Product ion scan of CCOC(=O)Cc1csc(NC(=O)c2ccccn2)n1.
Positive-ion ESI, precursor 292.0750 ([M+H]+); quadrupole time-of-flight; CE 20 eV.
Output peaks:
78.034, 2
106.029, 5
218.039, 100
246.034, 5
264.044, 4
292.076, 62
CCS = 165.7
